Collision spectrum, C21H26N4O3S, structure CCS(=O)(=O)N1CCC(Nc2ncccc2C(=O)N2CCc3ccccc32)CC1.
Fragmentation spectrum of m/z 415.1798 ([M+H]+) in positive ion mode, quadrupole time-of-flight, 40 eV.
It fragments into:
Large (> 30 %): 175.087 [C10H11N2O+] / 187.087 [C11H11N2O+]. Medium (5–30 %): 84.081 [C5H10N+] / 121.040 [C6H5N2O+] / 122.028 [C3H8NO2S+] / 157.076 [C10H9N2+] / 159.092 [C10H11N2+] / 169.077 [C11H9N2+] / 174.059 [C7H12NO2S+] / 176.082 [C9H10N3O+] / 278.096 / 296.107.
